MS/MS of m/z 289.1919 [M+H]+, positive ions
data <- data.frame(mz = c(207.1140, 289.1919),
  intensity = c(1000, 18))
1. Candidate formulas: C10H24N8S (+0.6 ppm), C15H29O3P (-2.8 ppm), C17H24N2O2 (+2.9 ppm), C7H22F2N8O2 (+4.3 ppm), C12H25ClN6 (+5.9 ppm); 11 CHNOPSFCl formulas within 10 ppm
2. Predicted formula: C17H24N2O2
3. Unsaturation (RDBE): 7
4. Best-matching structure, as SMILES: CC1CCCN1C(=O)c1ccnc(OC2CCCCC2)c1
5. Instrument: Bruker timsTOF Pro 2
6. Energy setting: 20 eV
